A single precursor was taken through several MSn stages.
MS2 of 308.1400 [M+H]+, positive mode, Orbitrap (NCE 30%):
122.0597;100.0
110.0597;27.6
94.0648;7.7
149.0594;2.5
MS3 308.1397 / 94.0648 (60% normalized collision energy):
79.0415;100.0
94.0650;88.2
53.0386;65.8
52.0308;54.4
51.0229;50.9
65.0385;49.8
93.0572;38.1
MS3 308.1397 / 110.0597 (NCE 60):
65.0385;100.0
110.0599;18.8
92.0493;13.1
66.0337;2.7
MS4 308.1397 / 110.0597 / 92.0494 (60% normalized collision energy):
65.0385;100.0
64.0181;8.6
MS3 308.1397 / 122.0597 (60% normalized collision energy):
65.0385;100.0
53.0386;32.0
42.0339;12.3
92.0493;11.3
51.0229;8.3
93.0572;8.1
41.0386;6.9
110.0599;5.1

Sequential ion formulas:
C18H18N3O2+, minus C12H10N2O2 gives C6H8N+
C18H18N3O2+, minus C12H10N2O gives C6H8NO+, minus H2O gives C6H6N+
C18H18N3O2+, minus C11H10N2O gives C7H8NO+
{"formula": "C18H17N3O2", "smiles": "n1ccc2ccccc2c1C(=O)N(C)Cc1cccnc1OC", "name": "N-[(2-METHOXYPYRIDIN-3-YL)METHYL]-N-METHYLISOQUINOLINE-1-CARBOXAMIDE"}
